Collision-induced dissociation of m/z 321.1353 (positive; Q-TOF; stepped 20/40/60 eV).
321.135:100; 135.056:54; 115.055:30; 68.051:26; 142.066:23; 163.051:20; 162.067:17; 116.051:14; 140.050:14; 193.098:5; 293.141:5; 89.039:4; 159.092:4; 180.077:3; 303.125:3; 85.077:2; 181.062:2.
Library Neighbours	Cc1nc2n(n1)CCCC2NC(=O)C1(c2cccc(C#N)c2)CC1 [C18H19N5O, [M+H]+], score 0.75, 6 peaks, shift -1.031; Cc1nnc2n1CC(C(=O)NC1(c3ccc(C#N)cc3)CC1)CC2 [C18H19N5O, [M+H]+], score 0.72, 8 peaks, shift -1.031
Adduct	[M+H]+
Neutral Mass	320.1273
Formula	C18H16N4O2
Fragments	135.056 C7H7N2O+; 115.055 C9H7+; 68.051 C4H6N+
Smiles	N#Cc1cccc(C2(NC(=O)c3cc(=O)[nH]c(C4CC4)n3)CC2)c1
